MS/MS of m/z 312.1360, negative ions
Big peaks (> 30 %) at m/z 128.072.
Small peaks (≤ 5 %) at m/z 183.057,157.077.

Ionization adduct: [M-H]-. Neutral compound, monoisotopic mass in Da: 313.1426. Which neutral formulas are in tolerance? C11H25Cl2N5O (-1.1 ppm), C17H19N3O3 (+2.0 ppm), C13H23F3NO2P (+4.6 ppm), C15H18F3N3O (+9.8 ppm); 35 CHNOPSFCl formulas within 10 ppm. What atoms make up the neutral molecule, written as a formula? C17H19N3O3. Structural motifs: carboxylic acid, amide, benzene ring, piperidine, pyrazole. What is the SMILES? O=C(O)C1CCN(C(=O)Cc2ccc(-n3cccn3)cc2)CC1. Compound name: 1-{2-[4-(1H-pyrazol-1-yl)phenyl]acetyl}piperidine-4-carboxylic acid. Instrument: Bruker timsTOF Pro 2. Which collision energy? 40 eV. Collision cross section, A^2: 180.3.
